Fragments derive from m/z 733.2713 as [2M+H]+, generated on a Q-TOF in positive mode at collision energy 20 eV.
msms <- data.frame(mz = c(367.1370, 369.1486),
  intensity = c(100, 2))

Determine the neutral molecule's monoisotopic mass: 366.1304. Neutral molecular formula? C17H17F3N4O2.
